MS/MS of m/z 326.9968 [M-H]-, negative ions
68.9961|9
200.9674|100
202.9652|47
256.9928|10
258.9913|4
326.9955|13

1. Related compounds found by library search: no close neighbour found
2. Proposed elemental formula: C10H12BrF3N2O2
3. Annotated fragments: 256.9928 C9H10BrN2O2-, 200.9674 C6H6BrN2O-, 68.9961 CF3-
4. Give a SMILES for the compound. Cn1cc(Br)cc1C(=O)NCCC(O)C(F)(F)F
5. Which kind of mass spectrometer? Bruker timsTOF Pro 2
6. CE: stepped 20/40/60 eV
7. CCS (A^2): 159.3
